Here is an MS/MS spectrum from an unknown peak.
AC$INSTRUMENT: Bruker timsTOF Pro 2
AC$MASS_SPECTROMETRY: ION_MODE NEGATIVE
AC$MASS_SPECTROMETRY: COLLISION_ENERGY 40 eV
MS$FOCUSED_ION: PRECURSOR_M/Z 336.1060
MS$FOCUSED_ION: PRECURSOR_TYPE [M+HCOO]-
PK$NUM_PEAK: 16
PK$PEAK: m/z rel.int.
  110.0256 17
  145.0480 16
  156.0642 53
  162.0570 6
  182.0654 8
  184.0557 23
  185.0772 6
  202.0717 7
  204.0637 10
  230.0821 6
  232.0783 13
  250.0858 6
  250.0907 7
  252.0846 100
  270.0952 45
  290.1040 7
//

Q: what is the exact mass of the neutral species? 291.1082
Composition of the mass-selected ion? C14H17F3NO5-
Assign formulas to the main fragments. 270.0952 C13H14F2NO3-, 252.0846 C13H12F2NO2-, 232.0783 C13H11FNO2-, 230.0821 C13H12NO3-, 204.0637 C9H9F3NO-, 156.0642 C5H9F3NO-
Q: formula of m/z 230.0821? C13H12NO3-
Lost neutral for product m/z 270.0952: CH3FO2
Assigned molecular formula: C13H16F3NO3
What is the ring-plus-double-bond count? 5
Which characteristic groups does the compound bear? amide, alcohol, furan, trifluoromethyl
Best-matching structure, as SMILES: O=C(NCC1(O)CCCC(C(F)(F)F)C1)c1ccco1
Annotated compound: N-{[1-hydroxy-3-(trifluoromethyl)cyclohexyl]methyl}furan-2-carboxamide
